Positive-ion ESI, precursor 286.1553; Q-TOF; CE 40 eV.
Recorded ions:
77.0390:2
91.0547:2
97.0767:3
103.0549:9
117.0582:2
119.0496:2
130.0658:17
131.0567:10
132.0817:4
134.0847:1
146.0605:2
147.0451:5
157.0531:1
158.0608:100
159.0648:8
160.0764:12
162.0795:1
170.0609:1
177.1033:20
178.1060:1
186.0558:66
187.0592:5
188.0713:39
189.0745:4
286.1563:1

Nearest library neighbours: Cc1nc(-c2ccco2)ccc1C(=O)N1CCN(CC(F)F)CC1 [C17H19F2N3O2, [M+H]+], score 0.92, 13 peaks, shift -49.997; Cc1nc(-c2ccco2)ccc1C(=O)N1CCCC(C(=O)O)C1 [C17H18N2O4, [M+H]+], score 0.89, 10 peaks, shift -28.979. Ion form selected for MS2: [M+H]+. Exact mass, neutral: 285.1477. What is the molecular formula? C16H19N3O2. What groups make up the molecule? amide; tertiary amine; pyridine; piperazine; furan. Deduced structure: C1CN(C)CCN1C(=O)c1ccc(-c2ccco2)nc1C.
